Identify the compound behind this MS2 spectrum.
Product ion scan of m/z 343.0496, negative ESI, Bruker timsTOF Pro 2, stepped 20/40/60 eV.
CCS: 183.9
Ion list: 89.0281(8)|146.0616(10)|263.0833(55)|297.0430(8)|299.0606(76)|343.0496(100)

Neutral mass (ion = [M-H]-): 343.0496 + 1.0073 = 344.0569 Da.
121 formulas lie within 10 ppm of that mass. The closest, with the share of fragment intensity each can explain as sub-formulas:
C10H13ClN8O2S -0.6 ppm, 100%
C13H14FN2O6P -1.4 ppm, 100%
C17H13ClN2O4 +1.4 ppm, 100%
C16H13N2O5P +1.9 ppm, 100%
C17H13ClN2O4 and C16H13N2O5P tie on the fragments. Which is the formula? C17H13ClN2O4 (+1.4 ppm, RDBE 12).
Annotated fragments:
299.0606 C16H12ClN2O2-, loss of carbon dioxide (CO2)
297.0430 C16H10ClN2O2-, loss of formic acid (or H2O + CO) (CH2O2)
263.0833 C16H11N2O2-, loss of CHClO2
146.0616 C9H8NO-, loss of C8H4ClNO3
89.0281 C6H3N-, loss of C11H9ClNO4
Pretty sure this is O=C1CCc2cc(C(=O)Nc3cc(Cl)cc(C(=O)O)c3)ccc2N1 - formula checks out as C17H13ClN2O4.
